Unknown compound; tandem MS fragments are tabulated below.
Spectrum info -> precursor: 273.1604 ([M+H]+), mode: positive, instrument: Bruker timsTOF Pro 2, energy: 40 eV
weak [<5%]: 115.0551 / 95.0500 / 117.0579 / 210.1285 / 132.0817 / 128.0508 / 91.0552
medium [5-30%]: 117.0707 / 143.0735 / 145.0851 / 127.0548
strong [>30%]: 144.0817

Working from [M+H]+: M = 273.1604 - 1.0073 = 272.1531 Da.
Formula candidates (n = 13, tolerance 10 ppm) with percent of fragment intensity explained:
C9H20N8S -0.1 ppm, 10%
C7H22FN6O2P +2.0 ppm, 90%
C16H20N2O2 +2.4 ppm, 95%
C14H25O3P -3.7 ppm, 2%
C9H17FN8O +8.0 ppm, 91%
C16H20N2O2 was retained as the molecular formula: +2.4 ppm, RDBE 8, best fragment agreement.
So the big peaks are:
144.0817 C10H10N+, loss of C6H11NO2
143.0735 C10H9N+, loss of C6H12NO2
127.0548 C10H7+, loss of C6H14N2O2
115.0551 C9H7+, loss of C7H14N2O2
Top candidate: 1-hydroxy-N-[2-(1H-indol-3-yl)ethyl]cyclopentane-1-carboxamide, C16H20N2O2, SMILES O=C(NCCc1c[nH]c2ccccc12)C1(O)CCCC1
